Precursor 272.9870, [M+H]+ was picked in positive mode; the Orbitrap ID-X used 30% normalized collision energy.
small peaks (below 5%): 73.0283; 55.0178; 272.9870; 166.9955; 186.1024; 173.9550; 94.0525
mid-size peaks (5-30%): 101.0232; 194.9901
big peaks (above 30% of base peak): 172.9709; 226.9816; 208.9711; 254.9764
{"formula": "C9H9BrN2O3", "neutral_losses": "H2O (water) to 254.9764; CH2O2 (formic acid (or H2O + CO)) to 226.9816", "class": "Organic nitrogen compounds > Organonitrogen compounds > N-arylamides", "name": "Bikinin", "smiles": "O=C(O)CCC(=O)Nc1ccc(Br)cn1"}
